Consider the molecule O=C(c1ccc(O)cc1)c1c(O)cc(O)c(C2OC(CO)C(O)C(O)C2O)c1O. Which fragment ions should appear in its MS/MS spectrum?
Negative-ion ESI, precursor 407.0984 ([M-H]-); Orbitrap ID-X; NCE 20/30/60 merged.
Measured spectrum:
> 30 %: 287.055
5–30 %: 93.035 [C6H5O-]; 117.035; 125.025 [C6H5O3-]; 151.004 [C7H3O4-]; 161.025 [C9H5O3-]; 245.045 [C13H9O5-]; 317.065
